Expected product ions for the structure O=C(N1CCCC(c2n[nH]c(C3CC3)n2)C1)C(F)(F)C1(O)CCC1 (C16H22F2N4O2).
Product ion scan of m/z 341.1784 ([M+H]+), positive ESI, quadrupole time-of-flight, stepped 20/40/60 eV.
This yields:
high (over 30%) at m/z 341.179 [C16H23F2N4O2+].
mid (5 to 30%) at m/z 122.071 [C6H8N3+], 136.087 [C7H10N3+], 162.103 [C9H12N3+], 164.118 [C9H14N3+], 174.101 [C10H12N3+], 176.119 [C10H14N3+], 191.129 [C10H15N4+], 193.145 [C10H17N4+], 219.125, 301.166 [C16H21N4O2+], 303.162, 323.168 [C16H21F2N4O+].
low (up to 5%) at m/z 92.050, 109.029 [C6H5O2+], 148.087 [C8H10N3+], 160.087 [C9H10N3+], 161.094, 255.161 [C12H20FN4O+], 321.173 [C16H22FN4O2+].
CCS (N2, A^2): 174.5
